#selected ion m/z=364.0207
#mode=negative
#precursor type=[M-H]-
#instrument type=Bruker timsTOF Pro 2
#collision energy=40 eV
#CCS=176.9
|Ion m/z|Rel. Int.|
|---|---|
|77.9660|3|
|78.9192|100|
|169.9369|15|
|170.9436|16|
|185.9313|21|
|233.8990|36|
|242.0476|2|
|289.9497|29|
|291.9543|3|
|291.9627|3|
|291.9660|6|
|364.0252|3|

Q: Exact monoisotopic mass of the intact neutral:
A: 365.0296
Q: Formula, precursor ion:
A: C13H19BrNO4S-
Q: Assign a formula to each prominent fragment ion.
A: 291.9660 C9H11BrNO3S-, 289.9497 C9H9BrNO3S-, 170.9436 C6H4BrO-, 169.9369 C6H3BrO-, 78.9192 Br-
Q: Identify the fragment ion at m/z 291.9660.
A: C9H11BrNO3S-
Q: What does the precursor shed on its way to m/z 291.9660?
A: C4H8O
Q: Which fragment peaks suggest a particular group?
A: 78.9192 = bromide
Q: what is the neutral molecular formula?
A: C13H20BrNO4S
Q: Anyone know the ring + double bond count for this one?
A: 4
Q: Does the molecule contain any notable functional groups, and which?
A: alcohol; sulfonamide; benzene ring; aryl bromide
Q: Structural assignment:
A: CCCOc1cc(S(=O)(=O)NC(CC)CO)ccc1Br
Q: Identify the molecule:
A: 4-bromo-N-(1-hydroxybutan-2-yl)-3-propoxybenzene-1-sulfonamide
